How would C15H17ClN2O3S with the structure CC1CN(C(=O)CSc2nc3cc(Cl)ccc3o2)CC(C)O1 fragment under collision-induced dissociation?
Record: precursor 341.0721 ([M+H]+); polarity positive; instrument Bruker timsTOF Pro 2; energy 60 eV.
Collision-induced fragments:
197.978:17[C8H5ClNOS+] 154.006:53[C7H5ClNO+] 138.011:16 128.108:28[C7H14NO+] 126.995:11 111.000:100 110.097:13[C7H12N+] 110.041:10 102.034:43[C7H4N+] 98.999:8 98.096:12[C6H12N+] 84.081:8[C5H10N+] 75.023:22 70.065:19[C4H8N+]
